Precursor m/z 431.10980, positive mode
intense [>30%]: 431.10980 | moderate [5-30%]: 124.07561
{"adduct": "[M+H]+", "neutral_mass": "430.1008", "formula": "C21H17ClF2N4O2", "fragments": "124.07561 C7H10NO+", "groups": "amide, phenol, benzene ring, piperazine, pyrimidine, aryl fluoride, aryl chloride", "smiles": "n1cnc2c(F)c(-c3c(O)cccc3F)c(Cl)cc2c1N1CCN(C(=O)C=C)CC1", "instrument": "Orbitrap ID-X", "collision_energy": "NCE 20%"}
